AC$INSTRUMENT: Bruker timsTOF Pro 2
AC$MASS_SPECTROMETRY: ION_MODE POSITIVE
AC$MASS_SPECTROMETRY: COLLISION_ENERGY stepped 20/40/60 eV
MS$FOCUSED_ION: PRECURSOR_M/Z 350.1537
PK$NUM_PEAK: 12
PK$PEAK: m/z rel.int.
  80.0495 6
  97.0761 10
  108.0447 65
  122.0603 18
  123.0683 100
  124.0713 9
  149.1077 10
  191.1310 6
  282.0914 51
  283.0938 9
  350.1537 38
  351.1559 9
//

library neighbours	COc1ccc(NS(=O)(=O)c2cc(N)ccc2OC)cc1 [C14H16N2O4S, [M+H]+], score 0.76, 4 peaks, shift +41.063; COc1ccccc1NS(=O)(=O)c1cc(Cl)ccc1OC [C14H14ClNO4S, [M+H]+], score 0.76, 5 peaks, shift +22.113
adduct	[M+H]+
formula	C17H23N3O3S
smiles	COc1ccc(N(C(C)C2CC2)S(=O)(=O)c2cn(C)c(C)n2)cc1
